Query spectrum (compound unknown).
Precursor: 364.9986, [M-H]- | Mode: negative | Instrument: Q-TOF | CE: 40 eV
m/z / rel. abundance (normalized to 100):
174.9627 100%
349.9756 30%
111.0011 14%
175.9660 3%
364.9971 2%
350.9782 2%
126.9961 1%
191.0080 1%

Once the [M-H]- adduct is accounted for, M = 364.9986 + 1.0073 = 366.0059 Da.
Mass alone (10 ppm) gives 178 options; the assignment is C13H10ClF3N2O3S, error +1.6 ppm, RDBE 8.
Subformula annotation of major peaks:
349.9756 C12H6ClF3N2O3S-, loss of a methyl radical (CH3)
174.9627 C6H4ClO2S-, loss of C7H5F3N2O
Bond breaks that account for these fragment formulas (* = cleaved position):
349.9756 *Oc1ccc(NS(=O)(=O)c2ccc(Cl)cc2)c(C(F)(F)F)n1
174.9627 *S(=O)(=O)c1ccc(Cl)cc1
With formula C13H10ClF3N2O3S, the structure that explains the spectrum is COc1ccc(NS(=O)(=O)c2ccc(Cl)cc2)c(C(F)(F)F)n1.
